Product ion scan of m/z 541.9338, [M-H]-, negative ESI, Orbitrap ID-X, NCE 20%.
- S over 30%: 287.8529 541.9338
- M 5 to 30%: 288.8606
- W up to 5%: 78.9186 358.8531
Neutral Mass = 542.9429
Formula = C22H15Br2N3O4
Precursor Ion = C22H14Br2N3O4-
Class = Benzene and substituted derivatives / Diphenylethers
Smiles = O=C(NCc1ccc(Oc2ccccc2)cc1)c1nc(-c2cc(Br)c(O)c(Br)c2)no1
